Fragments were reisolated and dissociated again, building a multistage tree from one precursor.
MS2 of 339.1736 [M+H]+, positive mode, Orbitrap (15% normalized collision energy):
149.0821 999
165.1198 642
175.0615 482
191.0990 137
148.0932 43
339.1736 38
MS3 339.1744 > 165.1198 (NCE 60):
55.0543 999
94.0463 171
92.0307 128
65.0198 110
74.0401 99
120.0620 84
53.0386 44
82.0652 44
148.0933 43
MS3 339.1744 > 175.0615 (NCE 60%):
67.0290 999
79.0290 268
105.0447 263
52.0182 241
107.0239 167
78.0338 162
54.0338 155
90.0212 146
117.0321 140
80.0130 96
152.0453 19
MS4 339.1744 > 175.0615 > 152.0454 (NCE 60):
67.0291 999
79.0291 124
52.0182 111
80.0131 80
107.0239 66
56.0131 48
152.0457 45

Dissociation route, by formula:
C15H21F2N6O+ -(C8H6N4O)-> C7H15F2N2+
C15H21F2N6O+ -(C7H14F2N2)-> C8H7N4O+
formula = C15H20F2N6O
smiles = C1CC(NC(=O)Nc2ccnc3cc(C)nn23)CCN1CC(F)F
